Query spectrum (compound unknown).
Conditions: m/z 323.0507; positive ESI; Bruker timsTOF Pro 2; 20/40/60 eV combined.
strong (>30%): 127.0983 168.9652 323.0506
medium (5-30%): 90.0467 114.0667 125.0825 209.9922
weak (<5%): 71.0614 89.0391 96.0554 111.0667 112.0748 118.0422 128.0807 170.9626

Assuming [M+H]+, subtracting the adduct gives 323.0507 - 1.0073 = 322.0434 Da for the neutral.
Elemental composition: C13H15BrN4O, +1.6 ppm, RDBE 8.
Explained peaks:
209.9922 C9H9BrN+, loss of C4H7N3O
168.9652 C7H6Br+, loss of C6H10N4O
127.0983 C5H11N4+, loss of C8H5BrO
125.0825 C5H9N4+, loss of C8H7BrO
90.0467 C7H6+, loss of C6H10BrN4O
89.0391 C7H5+, loss of C6H11BrN4O
Rough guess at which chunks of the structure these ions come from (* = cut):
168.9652 *Cc1ccc(Br)cc1
127.0983 *N(C)c1nnc(C)n1C
125.0825 *N(C)c1nnc(C)n1C
90.0467 *Cc1ccc(*)cc1
What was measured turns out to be Cc1nnc(N(C)C(=O)Cc2ccc(Br)cc2)n1C, i.e. C13H15BrN4O.
